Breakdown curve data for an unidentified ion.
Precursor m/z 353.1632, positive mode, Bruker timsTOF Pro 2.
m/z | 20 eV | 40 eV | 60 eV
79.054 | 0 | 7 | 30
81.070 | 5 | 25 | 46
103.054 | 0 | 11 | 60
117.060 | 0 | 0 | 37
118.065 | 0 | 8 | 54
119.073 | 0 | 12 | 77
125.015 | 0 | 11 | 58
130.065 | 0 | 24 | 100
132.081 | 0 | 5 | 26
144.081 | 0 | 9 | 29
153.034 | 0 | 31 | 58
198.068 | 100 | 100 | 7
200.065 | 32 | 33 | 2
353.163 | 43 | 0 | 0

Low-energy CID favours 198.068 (C10H13ClNO+), whereas high-energy CID favours 130.065 (C9H8N+).
Q: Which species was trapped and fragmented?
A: [M+H]+
Q: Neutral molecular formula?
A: C18H25ClN2O3
Q: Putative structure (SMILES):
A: COC1CCC(NC(=O)N2CCOC(c3ccc(Cl)cc3)C2)CC1
